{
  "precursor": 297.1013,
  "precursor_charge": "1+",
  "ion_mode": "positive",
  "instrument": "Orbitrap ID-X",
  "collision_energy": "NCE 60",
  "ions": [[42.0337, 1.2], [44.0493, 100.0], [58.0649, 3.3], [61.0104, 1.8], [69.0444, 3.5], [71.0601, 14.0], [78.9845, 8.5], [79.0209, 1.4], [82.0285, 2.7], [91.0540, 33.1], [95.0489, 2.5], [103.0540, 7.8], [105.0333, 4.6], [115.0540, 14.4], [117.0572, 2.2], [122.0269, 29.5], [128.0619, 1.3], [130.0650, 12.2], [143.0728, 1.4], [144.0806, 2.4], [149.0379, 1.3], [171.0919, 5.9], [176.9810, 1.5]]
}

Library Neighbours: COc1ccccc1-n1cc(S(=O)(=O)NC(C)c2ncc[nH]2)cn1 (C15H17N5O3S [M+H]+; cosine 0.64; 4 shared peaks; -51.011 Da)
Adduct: [M+H]+
Formula: C12H16N4O3S
Fragments: 171.0919 C11H11N2+, 122.0269 C3H8NO2S+, 105.0333 C7H5O+, 91.0540 C7H7+, 78.9845 CH3O2S+, 44.0493 C2H6N+
Smiles: CS(=O)(=O)NCCn1cc(C(O)c2ccccc2)nn1
